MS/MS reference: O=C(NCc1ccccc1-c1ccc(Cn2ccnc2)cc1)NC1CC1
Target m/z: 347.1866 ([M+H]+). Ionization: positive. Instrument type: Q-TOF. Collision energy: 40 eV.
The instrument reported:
# 30-100%
166.0783 [C13H10+],179.0862 [C14H11+],181.1019 [C14H13+]
# 5-30%
165.0706 [C13H9+],178.0783 [C14H10+],191.0856,196.1127 [C14H14N+],204.0936,219.1178,222.0922 [C15H12NO+]
# 0-5%
70.0651,99.0555 [C4H7N2O+],153.0707 [C12H9+]
Collision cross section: 181.7
